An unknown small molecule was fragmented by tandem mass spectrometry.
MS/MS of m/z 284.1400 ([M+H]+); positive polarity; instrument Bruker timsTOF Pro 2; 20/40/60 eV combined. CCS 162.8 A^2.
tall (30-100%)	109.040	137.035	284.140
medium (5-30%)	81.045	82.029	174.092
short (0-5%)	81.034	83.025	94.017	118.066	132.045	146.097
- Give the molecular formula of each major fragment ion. 174.092 C11H12NO+; 137.035 C6H5N2O2+; 109.040 C5H5N2O+; 82.029 C4H4NO+; 81.045 C4H5N2+
- m/z 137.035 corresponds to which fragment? C6H5N2O2+
- Which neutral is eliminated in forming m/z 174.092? C5H6N2O
- Molecular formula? C16H17N3O2
- Degree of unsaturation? 10
- What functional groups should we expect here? amide, methoxy, benzene ring
- SMILES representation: COc1ccc(C(=O)N2CCCCc3ccccc32)nn1
- What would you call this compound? 1-(6-methoxypyridazine-3-carbonyl)-2,3,4,5-tetrahydro-1H-1-benzazepine
